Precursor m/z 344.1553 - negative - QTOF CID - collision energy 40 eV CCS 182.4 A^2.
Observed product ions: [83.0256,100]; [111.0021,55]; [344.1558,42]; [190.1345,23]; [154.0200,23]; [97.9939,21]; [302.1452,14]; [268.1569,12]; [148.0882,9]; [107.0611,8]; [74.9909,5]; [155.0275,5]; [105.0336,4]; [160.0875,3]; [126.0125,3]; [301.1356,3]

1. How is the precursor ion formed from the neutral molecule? [M-H]-
2. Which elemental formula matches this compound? C17H23N5OS
3. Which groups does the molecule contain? amide, tertiary amine, pyridine, pyrrolidine, thiazole
4. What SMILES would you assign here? CC(=O)Nc1nc(CN2CCC(CNc3cc(C)ccn3)C2)cs1
